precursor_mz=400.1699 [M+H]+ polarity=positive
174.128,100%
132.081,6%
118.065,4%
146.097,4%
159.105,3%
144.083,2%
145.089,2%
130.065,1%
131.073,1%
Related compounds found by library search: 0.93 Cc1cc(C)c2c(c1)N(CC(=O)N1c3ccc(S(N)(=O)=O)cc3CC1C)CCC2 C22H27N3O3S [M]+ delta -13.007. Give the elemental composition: C21H25N3O3S. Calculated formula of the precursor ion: C21H26N3O3S+. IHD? 11. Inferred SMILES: NS(=O)(=O)c1ccc2c(c1)CCN2C(=O)CN1CCCCCc2ccccc21. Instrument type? Bruker timsTOF Pro 2. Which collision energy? 40 eV. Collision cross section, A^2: 204.7.
